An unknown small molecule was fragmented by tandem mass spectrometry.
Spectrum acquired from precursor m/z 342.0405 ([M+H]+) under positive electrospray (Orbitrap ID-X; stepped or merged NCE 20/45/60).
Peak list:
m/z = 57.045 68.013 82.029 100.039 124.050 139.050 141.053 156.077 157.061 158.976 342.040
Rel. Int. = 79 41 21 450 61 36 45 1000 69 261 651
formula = C14H13Cl2N3O3
groups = amide, methoxy, benzene ring, pyrimidine, aryl chloride
smiles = c1(NC(=O)Cc2c(Cl)cccc2Cl)nc(OC)cc(OC)n1
